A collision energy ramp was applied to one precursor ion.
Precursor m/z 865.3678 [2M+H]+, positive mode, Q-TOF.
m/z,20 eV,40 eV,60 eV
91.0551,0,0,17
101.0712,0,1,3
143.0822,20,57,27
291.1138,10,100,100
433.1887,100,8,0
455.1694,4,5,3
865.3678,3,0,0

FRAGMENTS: 291.1138 C18H15N2O2+; 143.0822 C6H11N2O2+; 91.0551 C7H7+
FORMULA: C24H24N4O4
SMILES: CC(=O)N1CC(NC(=O)C23CCC(=O)N2c2ccccc2C(=O)N3Cc2ccccc2)C1
NAME: N-(1-acetylazetidin-3-yl)-4-benzyl-1,5-dioxo-1H,2H,3H,3aH,4H,5H-pyrrolo[1,2-a]quinazoline-3a-carboxamide
